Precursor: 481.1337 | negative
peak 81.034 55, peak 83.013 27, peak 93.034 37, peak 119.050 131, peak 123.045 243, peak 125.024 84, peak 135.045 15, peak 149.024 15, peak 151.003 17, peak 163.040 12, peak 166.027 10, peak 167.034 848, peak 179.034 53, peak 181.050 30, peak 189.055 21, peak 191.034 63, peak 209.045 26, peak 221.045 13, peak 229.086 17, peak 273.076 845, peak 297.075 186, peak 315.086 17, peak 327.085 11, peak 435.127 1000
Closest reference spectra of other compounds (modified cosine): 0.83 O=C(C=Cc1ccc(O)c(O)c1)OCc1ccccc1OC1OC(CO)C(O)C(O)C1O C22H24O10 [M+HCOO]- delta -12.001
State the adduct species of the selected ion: [M+HCOO]-
Determine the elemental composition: C21H24O10
Fragment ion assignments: 435.127 C21H23O10-; 297.075 C17H13O5-; 273.076 C15H13O5-; 167.034 C8H7O4-; 123.045 C7H7O2-
Which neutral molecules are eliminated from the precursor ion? CH2O2 (formic acid from the adduct) to 435.127
RDBE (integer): 10
Classification: Flavonoids / Flavonoid glycosides
Substructure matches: ketone, phenol, alcohol, glycoside, benzene ring
Give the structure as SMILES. O=C(CCc1ccc(O)cc1)c1c(O)cc(OC2OC(CO)C(O)C(O)C2O)cc1O
Proposed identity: Trilobatin
Which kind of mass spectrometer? Orbitrap ID-X
CE: stepped or merged NCE 15/20/60
